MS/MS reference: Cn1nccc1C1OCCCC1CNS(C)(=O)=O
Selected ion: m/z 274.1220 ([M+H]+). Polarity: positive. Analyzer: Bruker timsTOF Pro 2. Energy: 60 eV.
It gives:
INTERMEDIATE: [77.039	83.061	97.065	106.065	109.077	122.085	133.077]
DOMINANT: [80.050	94.066	95.061	107.061	121.077]
CCS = 155.1
